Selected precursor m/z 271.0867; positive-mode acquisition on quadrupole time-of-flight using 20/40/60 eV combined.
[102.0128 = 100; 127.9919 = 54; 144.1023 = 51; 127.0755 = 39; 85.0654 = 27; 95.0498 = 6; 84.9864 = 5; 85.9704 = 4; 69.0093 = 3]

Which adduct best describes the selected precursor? [M+H]+. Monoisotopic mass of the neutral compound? 270.0787. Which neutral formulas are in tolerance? C10H14N4O3S (+2.8 ppm), C7H13ClF2N6O (-4.9 ppm), C16H15O2P (-5.7 ppm), C9H17Cl2FN4 (-7.4 ppm); 32 CHNOPSFCl formulas within 10 ppm. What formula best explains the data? C10H14N4O3S. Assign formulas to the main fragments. 144.1023 C7H14NO2+; 127.9919 C3H2N3OS+; 102.0128 C2H4N3S+. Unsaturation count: 6. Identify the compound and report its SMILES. COC(=O)CC1(NC(=O)Nc2nncs2)CCC1.
